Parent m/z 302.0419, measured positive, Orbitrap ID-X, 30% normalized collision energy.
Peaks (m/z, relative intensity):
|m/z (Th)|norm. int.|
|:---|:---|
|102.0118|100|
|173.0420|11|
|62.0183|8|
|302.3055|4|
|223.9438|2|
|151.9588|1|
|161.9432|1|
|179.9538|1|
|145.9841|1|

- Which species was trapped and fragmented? [M+H]+
- Formula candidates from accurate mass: C14H11N3OS2 (+0.9 ppm), C11H12FN3O2S2 (-2.9 ppm), C11H9F2N3O3S (+4.5 ppm), C11H9F6NS (-4.5 ppm); 28 CHNOPSFCl formulas within 5 ppm
- Neutral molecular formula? C14H11N3OS2
- Main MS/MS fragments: 173.0420 C11H9S+; 102.0118 C2H4N3S+
- What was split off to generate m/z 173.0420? C3H3N3OS
- Assigned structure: O=C(CSc1ccc2ccccc2c1)Nc1nncs1
